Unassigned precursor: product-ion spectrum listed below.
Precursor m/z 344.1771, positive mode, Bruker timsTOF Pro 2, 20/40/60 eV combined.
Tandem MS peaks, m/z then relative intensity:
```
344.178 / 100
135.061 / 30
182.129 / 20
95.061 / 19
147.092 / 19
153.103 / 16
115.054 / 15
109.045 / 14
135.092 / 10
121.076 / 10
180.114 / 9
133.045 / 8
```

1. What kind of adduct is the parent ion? [M+H]+
2. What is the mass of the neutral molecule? 343.1696
3. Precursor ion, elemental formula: C19H23FN3O2+
4. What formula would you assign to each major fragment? 182.129 C9H16N3O+; 153.103 C8H13N2O+; 147.092 C9H11N2+; 135.061 C9H8F+; 95.061 C5H7N2+
5. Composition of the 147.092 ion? C9H11N2+
6. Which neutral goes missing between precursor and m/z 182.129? C10H7FO
7. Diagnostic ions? 109.045 = fluorobenzyl
8. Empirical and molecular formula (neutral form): C19H22FN3O2
9. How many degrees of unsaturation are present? 10
10. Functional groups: amide, alcohol, benzene ring, pyrrolidine, pyrazole, aryl fluoride
11. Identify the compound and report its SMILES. Cn1cc(C2CN(C(=O)CC=Cc3ccc(F)cc3)CC2CO)cn1
